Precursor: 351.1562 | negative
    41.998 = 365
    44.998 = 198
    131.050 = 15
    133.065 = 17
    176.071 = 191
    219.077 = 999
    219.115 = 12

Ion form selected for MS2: [M+HCOO]-. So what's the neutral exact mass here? 306.1580. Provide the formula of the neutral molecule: C16H22N2O4. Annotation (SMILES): NC(=O)C(O)C(Cc1ccccc1)NC(=O)OC1CCCC1. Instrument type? Orbitrap ID-X. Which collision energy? stepped or merged NCE 15/20/60.
